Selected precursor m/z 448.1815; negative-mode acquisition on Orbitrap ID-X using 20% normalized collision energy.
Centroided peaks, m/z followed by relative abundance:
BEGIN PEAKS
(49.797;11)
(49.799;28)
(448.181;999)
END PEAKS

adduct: [M-H]-
candidate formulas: C17H32F4N3O2PS (-0.3 ppm), C24H27N5O2S (+0.5 ppm), C17H33F2NO8S (-1.6 ppm), C14H28N9O6P (-2.8 ppm); 82 CHNOPSFCl formulas within 5 ppm
formula: C24H27N5O2S
precursor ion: C24H26N5O2S-
